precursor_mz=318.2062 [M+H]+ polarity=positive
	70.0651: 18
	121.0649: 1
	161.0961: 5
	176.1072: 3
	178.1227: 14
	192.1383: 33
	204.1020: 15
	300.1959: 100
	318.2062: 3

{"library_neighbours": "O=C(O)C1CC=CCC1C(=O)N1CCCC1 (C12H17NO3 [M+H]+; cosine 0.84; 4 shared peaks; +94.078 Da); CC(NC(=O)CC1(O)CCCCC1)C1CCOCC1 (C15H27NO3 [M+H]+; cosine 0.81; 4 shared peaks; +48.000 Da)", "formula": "C19H27NO3", "precursor_ion": "C19H28NO3+", "smiles": "C1CCCC(O)(CC(=O)N2CCCC2c2ccccc2OC)C1", "instrument": "Orbitrap ID-X", "collision_energy": "NCE 20%"}
